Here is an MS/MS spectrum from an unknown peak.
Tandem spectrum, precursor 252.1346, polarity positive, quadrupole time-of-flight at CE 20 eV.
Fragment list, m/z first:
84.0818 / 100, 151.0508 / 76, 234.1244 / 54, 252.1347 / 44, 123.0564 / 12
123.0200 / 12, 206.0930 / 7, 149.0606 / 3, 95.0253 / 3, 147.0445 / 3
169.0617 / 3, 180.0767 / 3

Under [M+H]+, neutral M equals 252.1346 - 1.0073 = 251.1273 Da.
9 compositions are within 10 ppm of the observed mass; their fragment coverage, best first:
C12H17N3O3 +1.3 ppm, 100%
C10H22NO4P -5.3 ppm, 97%
C7H18ClN7O +4.7 ppm, 94%
C11H22ClNO3 -6.0 ppm, 69%
Fragment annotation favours C12H17N3O3, with a +1.3 ppm error and RDBE of 6.
Top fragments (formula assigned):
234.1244 C12H16N3O2+, loss of water (H2O)
206.0930 C10H12N3O2+, loss of ethanol (C2H6O)
151.0508 C7H7N2O2+, loss of C5H11NO
123.0564 C6H7N2O+, loss of C6H11NO2
123.0200 C5H3N2O2+, loss of C7H15NO
84.0818 C5H10N+, loss of C7H8N2O3
Best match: CCOc1cnc(C(=O)N2CCCC2CO)cn1 [C12H17N3O3]
